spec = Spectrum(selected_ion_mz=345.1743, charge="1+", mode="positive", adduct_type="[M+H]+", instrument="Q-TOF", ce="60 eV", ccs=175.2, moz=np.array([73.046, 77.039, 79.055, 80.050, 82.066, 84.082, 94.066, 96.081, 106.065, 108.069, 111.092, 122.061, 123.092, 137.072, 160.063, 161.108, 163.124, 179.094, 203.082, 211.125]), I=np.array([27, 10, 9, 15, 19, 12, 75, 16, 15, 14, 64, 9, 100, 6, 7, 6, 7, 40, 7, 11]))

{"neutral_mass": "344.1660", "precursor_ion": "C15H23F2N4O3+", "fragments": "106.065 C7H8N+; 96.081 C6H10N+; 94.066 C6H8N+; 82.066 C5H8N+; 73.046 C4H6F+", "diagnostic_ions": "84.082 = tetrahydropyridinium (piperidine type)", "formula": "C15H22F2N4O3", "rdbe": "6", "groups": "ester, amide, piperidine", "smiles": "CCOC(=O)c1nc(C2CCN(C(=O)CCC(C)(F)F)CC2)n[nH]1"}
